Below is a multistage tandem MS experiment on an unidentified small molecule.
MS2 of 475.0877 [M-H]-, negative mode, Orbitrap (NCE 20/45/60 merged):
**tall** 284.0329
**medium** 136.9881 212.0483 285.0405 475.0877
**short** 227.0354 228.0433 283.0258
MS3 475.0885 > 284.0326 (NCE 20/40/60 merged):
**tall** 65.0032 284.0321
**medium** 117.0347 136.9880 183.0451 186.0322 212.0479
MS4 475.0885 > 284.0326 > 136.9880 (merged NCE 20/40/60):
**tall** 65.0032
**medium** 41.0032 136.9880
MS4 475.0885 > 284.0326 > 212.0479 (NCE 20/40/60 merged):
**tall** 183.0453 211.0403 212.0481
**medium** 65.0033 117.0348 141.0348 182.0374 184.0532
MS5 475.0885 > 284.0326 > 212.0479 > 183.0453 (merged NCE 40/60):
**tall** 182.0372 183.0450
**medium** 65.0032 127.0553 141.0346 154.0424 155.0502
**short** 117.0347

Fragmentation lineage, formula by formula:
C22H19O12- -(C7H11O6)-> C15H8O6- -(C9H7O2)-> C6HO4-
Question: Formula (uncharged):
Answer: C22H20O12
Question: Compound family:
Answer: Flavonoids
Question: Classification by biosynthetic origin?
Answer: Shikimates and Phenylpropanoids > Flavonoids
Question: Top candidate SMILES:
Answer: COC(=O)C1OC(Oc2cc3oc(-c4ccc(O)cc4)cc(=O)c3c(O)c2O)C(O)C(O)C1O
Question: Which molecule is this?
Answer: Scutellarin methylester
Question: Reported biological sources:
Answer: Scoparia dulcis
